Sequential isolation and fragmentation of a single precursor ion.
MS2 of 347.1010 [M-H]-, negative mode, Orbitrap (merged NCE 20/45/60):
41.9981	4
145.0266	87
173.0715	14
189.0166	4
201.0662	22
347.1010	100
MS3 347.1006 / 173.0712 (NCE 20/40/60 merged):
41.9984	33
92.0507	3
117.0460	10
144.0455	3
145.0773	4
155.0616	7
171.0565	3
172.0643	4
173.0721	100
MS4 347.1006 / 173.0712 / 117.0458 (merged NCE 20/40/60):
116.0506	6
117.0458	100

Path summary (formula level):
C18H14F3N2O2-, minus C8H5F3O gives C10H9N2O-, minus C3H4O gives C7H5N2-
Question: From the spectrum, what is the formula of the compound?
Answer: C18H15F3N2O2
Question: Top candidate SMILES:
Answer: O=C(Nc1cccc(N2CCCC2=O)c1)c1ccc(C(F)(F)F)cc1
Question: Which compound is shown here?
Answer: N-[3-(2-oxopyrrolidin-1-yl)phenyl]-4-(trifluoromethyl)benzamide
